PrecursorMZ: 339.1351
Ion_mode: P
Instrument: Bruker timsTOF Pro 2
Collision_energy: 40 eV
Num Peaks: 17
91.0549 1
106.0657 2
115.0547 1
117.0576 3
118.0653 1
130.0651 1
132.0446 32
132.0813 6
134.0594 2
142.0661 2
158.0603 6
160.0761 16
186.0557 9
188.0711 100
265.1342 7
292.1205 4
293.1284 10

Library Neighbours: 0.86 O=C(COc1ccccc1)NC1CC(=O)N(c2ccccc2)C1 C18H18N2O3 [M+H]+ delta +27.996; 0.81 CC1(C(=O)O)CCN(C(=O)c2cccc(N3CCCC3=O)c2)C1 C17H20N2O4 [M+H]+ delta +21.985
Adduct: [M+H]+
Formula: C19H18N2O4
Precursor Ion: C19H19N2O4+
Fragments: 293.1284 C18H17N2O2+, 188.0711 C11H10NO2+, 186.0557 C11H8NO2+, 160.0761 C10H10NO+, 132.0446 C8H6NO+
Smiles: c1(C(=O)Nc2cccc(CC(=O)O)c2)ccc2c(c1)CCC(=O)N2C
